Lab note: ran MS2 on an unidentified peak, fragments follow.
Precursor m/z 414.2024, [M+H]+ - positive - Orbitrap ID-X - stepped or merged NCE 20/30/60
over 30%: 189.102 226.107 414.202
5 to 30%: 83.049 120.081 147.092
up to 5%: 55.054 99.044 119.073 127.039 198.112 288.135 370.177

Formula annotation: C22H27N3O5
Known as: 1-(1-ACETYL-2,3-DIHYDRO-1H-INDOL-5-YL)-4-{1,4-DIOXA-8-AZASPIRO[4.5]DECANE-8-CARBONYL}PYRROLIDIN-2-ONE
Propose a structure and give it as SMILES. c12cc(N3CC(C(=O)N4CCC5(CC4)OCCO5)CC3=O)ccc1N(C(C)=O)CC2
